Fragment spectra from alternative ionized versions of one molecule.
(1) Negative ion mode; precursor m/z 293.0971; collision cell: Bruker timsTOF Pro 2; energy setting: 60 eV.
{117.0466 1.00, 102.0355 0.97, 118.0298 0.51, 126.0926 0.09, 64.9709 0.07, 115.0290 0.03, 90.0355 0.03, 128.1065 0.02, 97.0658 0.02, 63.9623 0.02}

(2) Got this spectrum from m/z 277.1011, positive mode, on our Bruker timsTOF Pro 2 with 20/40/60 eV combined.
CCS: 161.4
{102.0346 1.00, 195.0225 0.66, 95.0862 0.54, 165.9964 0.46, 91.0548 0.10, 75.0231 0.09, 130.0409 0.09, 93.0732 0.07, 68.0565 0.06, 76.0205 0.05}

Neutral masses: 294.1044 from 293.0971 as [M-H]-; 294.1044 from 277.1011 as [M+H-H2O]+.
What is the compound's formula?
C14H18N2O3S
Determine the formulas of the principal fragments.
from the [M-H]- precursor, 126.0926 C7H12NO-; 102.0355 C7H4N-; 64.9709 HO2S-
Deduced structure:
N#Cc1ccc(S(=O)(=O)NCC2CCCC(O)C2)cc1
